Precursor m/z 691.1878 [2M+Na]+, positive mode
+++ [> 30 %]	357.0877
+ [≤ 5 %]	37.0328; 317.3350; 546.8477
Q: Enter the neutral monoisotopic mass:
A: 334.0987
Q: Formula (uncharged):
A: C16H18N2O4S
Q: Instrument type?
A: Bruker timsTOF Pro 2
Q: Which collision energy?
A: 60 eV
Q: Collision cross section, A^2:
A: 255.7
